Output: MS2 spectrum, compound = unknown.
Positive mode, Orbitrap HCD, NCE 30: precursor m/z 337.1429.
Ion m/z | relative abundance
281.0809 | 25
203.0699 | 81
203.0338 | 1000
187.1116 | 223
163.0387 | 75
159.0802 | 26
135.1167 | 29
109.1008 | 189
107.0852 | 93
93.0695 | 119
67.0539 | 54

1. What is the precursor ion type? [M+H]+
2. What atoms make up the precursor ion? C21H21O4+
3. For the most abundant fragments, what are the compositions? 203.0338 C11H7O4+; 109.1008 C8H13+; 107.0852 C8H11+; 93.0695 C7H9+; 67.0539 C5H7+
4. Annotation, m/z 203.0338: C11H7O4+
5. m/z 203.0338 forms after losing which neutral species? C10H14
6. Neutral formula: C21H20O4
7. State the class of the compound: Phenylpropanoids and polyketides / Coumarins and derivatives
8. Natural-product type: Shikimates and Phenylpropanoids; Coumarins; Furocoumarins
9. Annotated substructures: benzene ring; furan
10. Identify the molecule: Anhydronotoptol
11. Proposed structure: C=C(C)C=CCC(C)=CCOc1c2ccoc2cc2oc(=O)ccc12
12. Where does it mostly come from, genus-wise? Hansenia
